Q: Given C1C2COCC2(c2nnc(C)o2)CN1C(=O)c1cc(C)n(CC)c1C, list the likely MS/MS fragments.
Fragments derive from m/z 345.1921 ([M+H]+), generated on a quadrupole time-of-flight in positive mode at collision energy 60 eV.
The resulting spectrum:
mz,intensity,formula
150.0917,100,C9H12NO+
122.0603,46,C7H8NO+
94.0655,7,C6H8N+
107.0733,3,C7H9N+
79.0548,3,C6H7+
81.0705,2,C6H9+
CCS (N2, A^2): 181.4
